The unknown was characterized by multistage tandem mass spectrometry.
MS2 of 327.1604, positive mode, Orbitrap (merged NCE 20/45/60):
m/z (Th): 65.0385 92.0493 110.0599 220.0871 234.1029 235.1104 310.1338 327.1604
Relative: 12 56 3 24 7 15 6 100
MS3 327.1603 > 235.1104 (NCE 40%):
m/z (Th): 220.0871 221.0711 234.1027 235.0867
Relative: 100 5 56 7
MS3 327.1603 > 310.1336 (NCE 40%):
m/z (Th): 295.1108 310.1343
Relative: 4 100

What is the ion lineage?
C21H19N4+ -(C6H6N)-> C15H13N3+
C21H19N4+ -(H3N)-> C21H16N3+
Q: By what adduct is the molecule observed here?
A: [M+H]+
Q: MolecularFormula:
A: C21H18N4
Q: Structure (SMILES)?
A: Cc1ccc2nc(NCc3cccnc3)nc(-c3ccccc3)c2c1
